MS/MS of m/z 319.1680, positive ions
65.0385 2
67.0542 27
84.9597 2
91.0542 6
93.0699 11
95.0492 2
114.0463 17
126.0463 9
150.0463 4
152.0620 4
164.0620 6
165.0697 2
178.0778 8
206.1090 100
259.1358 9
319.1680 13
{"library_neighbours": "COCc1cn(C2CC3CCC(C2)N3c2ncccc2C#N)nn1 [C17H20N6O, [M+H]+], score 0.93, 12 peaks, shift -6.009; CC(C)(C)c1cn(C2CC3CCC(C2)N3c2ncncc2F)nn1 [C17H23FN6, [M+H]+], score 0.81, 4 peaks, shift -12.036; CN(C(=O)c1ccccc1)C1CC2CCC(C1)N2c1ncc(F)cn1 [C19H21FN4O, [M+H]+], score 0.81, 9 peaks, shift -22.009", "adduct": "[M+H]+", "candidate_formulas": "C17H22F4O (+0.1 ppm), C15H19FN6O (+0.9 ppm), C20H21F3 (+3.7 ppm), C22H22O2 (-3.9 ppm), C18H18N6 (+4.5 ppm); 17 CHNOPSFCl formulas within 5 ppm", "formula": "C15H19FN6O", "fragments": "206.1090 C11H13FN3+, 178.0778 C9H9FN3+, 164.0620 C8H7FN3+, 126.0463 C5H5FN3+, 114.0463 C4H5FN3+, 93.0699 C7H9+, 91.0542 C7H7+, 67.0542 C5H7+", "smiles": "C1(n2cc(COC)nn2)CC2CCC(C1)N2c1ncc(F)cn1", "instrument": "Orbitrap ID-X", "collision_energy": "stepped or merged NCE 15/20/60"}
